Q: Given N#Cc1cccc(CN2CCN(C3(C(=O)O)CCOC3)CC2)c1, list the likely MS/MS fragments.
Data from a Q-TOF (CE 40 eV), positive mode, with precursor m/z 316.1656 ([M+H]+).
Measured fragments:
112.076 (I=0.203) [C6H10NO+]  116.050 (I=1.000) [C8H6N+]  154.110 (I=0.978) [C8H14N2O+]  155.118 (I=0.589) [C8H15N2O+]  159.092 (I=0.984) [C10H11N2+]  171.092 (I=0.177) [C11H11N2+]  202.134 (I=0.270) [C12H16N3+]  270.161 (I=0.329) [C16H20N3O+]
